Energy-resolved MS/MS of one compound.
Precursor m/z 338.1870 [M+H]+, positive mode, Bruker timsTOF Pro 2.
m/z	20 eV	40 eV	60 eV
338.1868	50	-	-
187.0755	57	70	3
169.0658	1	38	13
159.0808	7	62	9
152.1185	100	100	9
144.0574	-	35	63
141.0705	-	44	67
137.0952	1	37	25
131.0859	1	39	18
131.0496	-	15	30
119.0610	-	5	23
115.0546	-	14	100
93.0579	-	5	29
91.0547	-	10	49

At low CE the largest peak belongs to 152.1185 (C8H14N3+); by high CE, 115.0546 (C9H7+) is largest.
1. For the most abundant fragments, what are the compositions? 187.0755 C12H11O2+; 169.0658 C12H9O+; 159.0808 C11H11O+; 152.1185 C8H14N3+; 144.0574 C8H6N3+; 141.0705 C11H9+; 131.0859 C10H11+; 131.0496 C9H7O+
2. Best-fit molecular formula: C20H23N3O2
3. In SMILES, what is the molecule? CN(C)c1ncccc1N(C)C(=O)C1CC12CCOc1ccccc12
